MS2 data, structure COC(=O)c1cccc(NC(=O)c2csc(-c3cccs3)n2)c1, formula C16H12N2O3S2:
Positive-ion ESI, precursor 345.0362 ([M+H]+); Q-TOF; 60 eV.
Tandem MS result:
strong (>30%): 122.0067
medium (5-30%): 193.9733 [C8H4NOS2+] 165.9788 [C7H4NS2+]
weak (<5%): 138.9676 134.0066 124.0025 119.0136 [C7H3O2+] 108.9987 94.9955
